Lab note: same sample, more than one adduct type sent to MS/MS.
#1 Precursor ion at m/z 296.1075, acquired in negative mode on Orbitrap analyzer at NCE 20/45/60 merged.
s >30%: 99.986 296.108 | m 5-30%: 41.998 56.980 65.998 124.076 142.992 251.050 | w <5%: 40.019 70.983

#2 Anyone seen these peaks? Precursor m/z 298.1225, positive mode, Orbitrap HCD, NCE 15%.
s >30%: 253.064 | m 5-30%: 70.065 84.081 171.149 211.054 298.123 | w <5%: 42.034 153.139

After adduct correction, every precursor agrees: 297.1148 from 296.1075 as [M-H]-, 297.1152 from 298.1225 as [M+H]+.
FORMULA: C13H19N3O3S
FRAGMENTS: from the [M-H]- precursor, 251.050 C11H11N2O3S-, 142.992 C4H3N2O2S-, 124.076 C7H10NO-, 99.986 C3H2NOS-, 41.998 CNO-
SMILES: N1(C(=O)c2csc(=O)[nH]2)CCCCC1CC(=O)NCC
